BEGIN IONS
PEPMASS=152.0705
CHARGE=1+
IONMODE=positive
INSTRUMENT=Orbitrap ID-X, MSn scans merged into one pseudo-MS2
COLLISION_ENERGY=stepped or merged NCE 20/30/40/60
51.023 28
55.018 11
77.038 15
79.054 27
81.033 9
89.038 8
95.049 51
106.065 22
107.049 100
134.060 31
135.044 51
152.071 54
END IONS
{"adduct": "[M+H-H2O]+", "fragments": "135.044 C8H7O2+, 134.060 C8H8NO+, 107.049 C7H7O+, 95.049 C6H7O+, 79.054 C6H7+", "neutral_losses": "H3N (ammonia) to 135.044; H2O (water) to 134.060", "formula": "C8H11NO3", "rdbe": "4", "class": "Phenols / Benzenediols", "smiles": "NCC(O)c1ccc(O)c(O)c1", "name": "norepinephrine"}
